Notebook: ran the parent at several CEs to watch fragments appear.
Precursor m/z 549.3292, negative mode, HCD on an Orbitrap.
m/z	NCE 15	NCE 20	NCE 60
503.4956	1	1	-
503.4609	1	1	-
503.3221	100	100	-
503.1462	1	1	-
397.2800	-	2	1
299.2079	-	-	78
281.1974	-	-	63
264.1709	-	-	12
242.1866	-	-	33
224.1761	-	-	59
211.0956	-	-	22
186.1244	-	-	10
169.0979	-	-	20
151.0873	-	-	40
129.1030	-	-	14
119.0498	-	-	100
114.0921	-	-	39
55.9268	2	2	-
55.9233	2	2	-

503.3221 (C27H43N4O5-) dominates at low energy and 119.0498 (C8H7O-) at high energy.
- By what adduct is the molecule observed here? [M+HCOO]-
- Formula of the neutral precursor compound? C27H44N4O5
- Identity: dihexa
- Structure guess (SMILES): CCCCCC(=O)NC(Cc1ccc(O)cc1)C(=O)NC(C(=O)NCCCCCC(N)=O)C(C)CC
